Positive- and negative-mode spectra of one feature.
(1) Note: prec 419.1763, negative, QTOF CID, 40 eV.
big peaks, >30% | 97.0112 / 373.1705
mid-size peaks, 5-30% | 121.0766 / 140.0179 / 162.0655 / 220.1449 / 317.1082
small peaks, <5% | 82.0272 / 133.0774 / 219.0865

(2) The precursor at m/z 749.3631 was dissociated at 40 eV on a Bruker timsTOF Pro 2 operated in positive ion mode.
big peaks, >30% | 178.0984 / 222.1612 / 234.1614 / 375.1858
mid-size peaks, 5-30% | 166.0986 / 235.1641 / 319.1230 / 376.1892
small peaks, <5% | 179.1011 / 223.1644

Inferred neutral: 374.1781 from 419.1763 as [M+HCOO]-, 374.1779 from 749.3631 as [2M+H]+
{"formula": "C19H26N4O2S", "fragments": "from the [2M+H]+ precursor, 234.1614 C13H20N3O+; 222.1612 C12H20N3O+; 178.0984 C9H12N3O+; 166.0986 C8H12N3O+", "smiles": "C1(=O)CC(CNC(=O)c2csc(C)c2)C(c2cnn(C)c2)N1C(C)(C)C"}
